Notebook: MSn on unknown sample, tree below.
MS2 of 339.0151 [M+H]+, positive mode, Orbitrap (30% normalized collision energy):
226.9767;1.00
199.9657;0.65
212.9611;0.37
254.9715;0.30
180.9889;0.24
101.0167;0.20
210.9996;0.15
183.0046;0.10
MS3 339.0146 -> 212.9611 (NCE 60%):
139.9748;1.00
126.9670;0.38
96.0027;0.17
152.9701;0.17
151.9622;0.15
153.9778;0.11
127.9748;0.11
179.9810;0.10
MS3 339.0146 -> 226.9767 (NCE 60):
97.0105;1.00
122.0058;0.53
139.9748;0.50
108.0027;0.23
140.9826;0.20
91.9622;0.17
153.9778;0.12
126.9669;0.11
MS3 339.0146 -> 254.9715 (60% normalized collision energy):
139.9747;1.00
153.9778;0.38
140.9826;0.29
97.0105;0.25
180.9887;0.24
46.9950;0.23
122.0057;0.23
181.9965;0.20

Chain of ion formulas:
C11H11N6OS3+ -(C3H4N4O)-> C8H7N2S3+
C11H11N6OS3+ -(C2H4N4)-> C9H7N2OS3+
FORMULA	C11H10N6OS3
SMILES	c1sc(NC(=O)CSc2nnnn2C)nc1-c1cccs1
